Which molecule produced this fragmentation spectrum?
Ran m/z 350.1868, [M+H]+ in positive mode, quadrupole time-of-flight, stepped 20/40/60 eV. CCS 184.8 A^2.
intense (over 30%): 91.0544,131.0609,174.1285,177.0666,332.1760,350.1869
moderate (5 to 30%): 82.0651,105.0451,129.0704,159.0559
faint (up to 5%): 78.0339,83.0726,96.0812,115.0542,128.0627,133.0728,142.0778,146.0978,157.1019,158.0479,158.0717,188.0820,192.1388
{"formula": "C21H23N3O2", "groups": "amide; alcohol; benzene ring; pyridine; pyrrolidine; imidazole", "name": "1-[2-benzyl-2-(hydroxymethyl)pyrrolidin-1-yl]-2-{imidazo[1,2-a]pyridin-2-yl}ethan-1-one", "smiles": "O=C(Cc1cn2ccccc2n1)N1CCCC1(CO)Cc1ccccc1"}
